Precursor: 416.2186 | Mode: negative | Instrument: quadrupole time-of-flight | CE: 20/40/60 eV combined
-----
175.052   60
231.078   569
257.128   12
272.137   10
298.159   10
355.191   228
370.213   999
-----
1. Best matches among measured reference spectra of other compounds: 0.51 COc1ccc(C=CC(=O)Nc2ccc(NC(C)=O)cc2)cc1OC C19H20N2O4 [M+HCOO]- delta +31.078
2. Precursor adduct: [M+HCOO]-
3. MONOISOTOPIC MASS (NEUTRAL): 371.2209
4. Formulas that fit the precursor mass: C16H30ClN7O (+1.0 ppm), C21H29N3O3 (-1.3 ppm), C15H31F2N3O5 (-7.5 ppm), C16H29N5O5 (+9.5 ppm); 42 CHNOPSFCl formulas within 10 ppm
5. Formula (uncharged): C21H29N3O3
6. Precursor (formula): C22H30N3O5-
7. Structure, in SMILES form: COc1ccc(NC(=O)C2CCN(C3CC3)CC2)cc1N1CCCCC1=O
